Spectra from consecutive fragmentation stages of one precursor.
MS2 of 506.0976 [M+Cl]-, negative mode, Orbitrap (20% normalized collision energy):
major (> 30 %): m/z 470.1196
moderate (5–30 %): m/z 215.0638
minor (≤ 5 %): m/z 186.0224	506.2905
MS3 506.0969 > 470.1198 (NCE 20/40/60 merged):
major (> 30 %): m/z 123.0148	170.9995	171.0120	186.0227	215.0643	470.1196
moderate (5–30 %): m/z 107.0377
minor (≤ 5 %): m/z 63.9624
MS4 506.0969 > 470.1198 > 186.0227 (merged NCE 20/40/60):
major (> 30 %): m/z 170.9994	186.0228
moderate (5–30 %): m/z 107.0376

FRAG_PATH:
C23H25ClN3O4S2- -(ClH)-> C23H24N3O4S2- -(C16H16N2OS)-> C7H8NO3S-
{"formula": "C23H25N3O4S2", "name": "BI-6C9", "smiles": "COc1ccc(S(=O)(=O)NCCCC(=O)Nc2ccc(Sc3ccc(N)cc3)cc2)cc1"}
